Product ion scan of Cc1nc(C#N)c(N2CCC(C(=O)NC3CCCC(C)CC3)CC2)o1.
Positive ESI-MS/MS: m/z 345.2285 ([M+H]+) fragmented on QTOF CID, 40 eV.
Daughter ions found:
69.070	211
79.029	84
82.065	220
84.081	530
107.024	338
109.040	170
112.076	210
121.076	110
136.050	69
147.092	102
148.087	69
162.103	157
190.098	999
193.109	60
218.093	476
235.119	87
Ion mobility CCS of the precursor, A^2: 192.0
